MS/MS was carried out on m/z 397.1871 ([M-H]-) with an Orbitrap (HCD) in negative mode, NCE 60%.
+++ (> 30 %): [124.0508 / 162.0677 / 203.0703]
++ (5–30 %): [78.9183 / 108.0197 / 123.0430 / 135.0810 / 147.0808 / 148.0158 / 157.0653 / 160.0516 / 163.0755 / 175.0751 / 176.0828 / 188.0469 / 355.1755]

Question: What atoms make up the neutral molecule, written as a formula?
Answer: C21H26N4O4
Question: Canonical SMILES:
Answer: CC(=O)Nc1cnn(C2CCN(C(=O)COc3cccc4c3OC(C)(C)C4)C2)c1
